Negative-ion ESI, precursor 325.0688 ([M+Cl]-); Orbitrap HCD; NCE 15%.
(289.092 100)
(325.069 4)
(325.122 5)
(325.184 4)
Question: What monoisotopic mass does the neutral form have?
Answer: 290.0991
Question: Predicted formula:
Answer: C11H13F3N4O2
Question: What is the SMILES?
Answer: n1(CC(F)(F)F)cc(NC(=O)C2CCCC(=O)N2)cn1
